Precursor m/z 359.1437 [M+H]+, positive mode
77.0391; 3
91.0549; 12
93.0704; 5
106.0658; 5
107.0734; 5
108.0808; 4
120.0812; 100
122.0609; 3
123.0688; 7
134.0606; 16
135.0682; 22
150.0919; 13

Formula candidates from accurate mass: C13H28Cl2N4OS (+0.9 ppm), C19H22N2O3S (+3.7 ppm), C12H23FN2O9 (-6.5 ppm); 87 CHNOPSFCl formulas within 10 ppm
What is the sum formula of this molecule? C19H22N2O3S
In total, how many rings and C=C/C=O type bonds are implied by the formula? 10
Proposed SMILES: COc1ccc(C)cc1NC(=O)CSCC(=O)Nc1ccc(C)cc1
MS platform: Bruker timsTOF Pro 2
Collision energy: 60 eV
CCS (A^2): 194.7
